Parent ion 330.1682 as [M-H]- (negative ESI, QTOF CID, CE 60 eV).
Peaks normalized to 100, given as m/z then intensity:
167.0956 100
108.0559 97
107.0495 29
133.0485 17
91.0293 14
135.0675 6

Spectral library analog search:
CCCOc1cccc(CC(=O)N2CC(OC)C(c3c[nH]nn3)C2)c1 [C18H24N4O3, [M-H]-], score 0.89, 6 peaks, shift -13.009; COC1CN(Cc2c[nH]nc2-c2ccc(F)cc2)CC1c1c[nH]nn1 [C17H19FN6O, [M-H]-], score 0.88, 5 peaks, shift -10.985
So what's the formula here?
C15H21N7O2
Give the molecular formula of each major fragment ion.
167.0956 C7H11N4O-, 108.0559 C5H6N3-, 91.0293 C5H3N2-
Tentative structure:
COC1CN(C(=O)Nc2cncc(N(C)C)c2)CC1c1c[nH]nn1
